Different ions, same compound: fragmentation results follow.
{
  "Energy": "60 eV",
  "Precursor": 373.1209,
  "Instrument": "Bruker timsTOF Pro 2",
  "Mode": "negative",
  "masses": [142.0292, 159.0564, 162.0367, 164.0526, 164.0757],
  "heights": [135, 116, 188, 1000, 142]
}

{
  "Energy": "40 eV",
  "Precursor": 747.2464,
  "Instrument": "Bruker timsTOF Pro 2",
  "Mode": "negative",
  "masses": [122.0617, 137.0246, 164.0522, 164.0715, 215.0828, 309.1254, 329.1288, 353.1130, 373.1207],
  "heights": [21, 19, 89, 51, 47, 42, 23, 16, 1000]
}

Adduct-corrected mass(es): 374.1282 from 373.1209 as [M-H]-, 374.1268 from 747.2464 as [2M-H]-.
Q: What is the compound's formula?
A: C19H19FN2O5
Q: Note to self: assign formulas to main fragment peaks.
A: from the [M-H]- precursor, 164.0757 C9H9FN2-; 164.0526 C9H7FNO-; 162.0367 C9H5FNO-; 159.0564 C9H7N2O-; 142.0292 C9H4NO-
Q: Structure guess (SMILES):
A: Cc1oc(CNC(=O)CCN2C(=O)CCc3cc(F)ccc32)cc1C(=O)O
Q: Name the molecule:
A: 5-{[3-(6-fluoro-2-oxo-1,2,3,4-tetrahydroquinolin-1-yl)propanamido]methyl}-2-methylfuran-3-carboxylic acid
